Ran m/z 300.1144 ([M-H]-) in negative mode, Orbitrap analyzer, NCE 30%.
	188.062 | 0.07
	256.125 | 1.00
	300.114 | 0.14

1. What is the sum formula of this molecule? C16H16FN3O2
2. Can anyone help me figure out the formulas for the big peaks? 256.125 C15H15FN3-
3. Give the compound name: 1-[6-(4-fluorophenyl)pyridazin-3-yl]piperidine-3-carboxylic acid
4. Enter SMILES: O=C(O)C1CCCN(c2ccc(-c3ccc(F)cc3)nn2)C1
